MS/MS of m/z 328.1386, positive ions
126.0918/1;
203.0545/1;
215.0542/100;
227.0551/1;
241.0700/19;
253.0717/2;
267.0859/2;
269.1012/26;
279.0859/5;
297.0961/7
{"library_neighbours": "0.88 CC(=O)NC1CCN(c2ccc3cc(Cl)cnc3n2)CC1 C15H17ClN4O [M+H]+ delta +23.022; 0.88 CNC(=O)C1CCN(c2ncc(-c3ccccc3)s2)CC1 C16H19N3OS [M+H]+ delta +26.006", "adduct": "[M+H]+", "formula": "C14H16F3N5O", "fragments": "297.0961 C13H12F3N4O+, 279.0859 C13H10F3N4+, 269.1012 C12H12F3N4+, 241.0700 C10H8F3N4+, 215.0542 C8H6F3N4+", "smiles": "CNC(=O)C1CCN(c2nccn3nc(C(F)(F)F)cc23)CC1", "instrument": "Bruker timsTOF Pro 2", "collision_energy": "40 eV", "ccs": "171.6"}
